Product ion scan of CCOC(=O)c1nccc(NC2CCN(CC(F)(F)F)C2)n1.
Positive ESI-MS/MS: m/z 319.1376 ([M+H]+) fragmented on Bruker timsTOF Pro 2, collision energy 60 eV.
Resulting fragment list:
80.0496:4 83.0105:26 92.0309:3 96.0559:6 110.0216:100 112.0373:3 120.0561:5 150.0529:10 152.0688:55
Ion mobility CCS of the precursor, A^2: 172.5
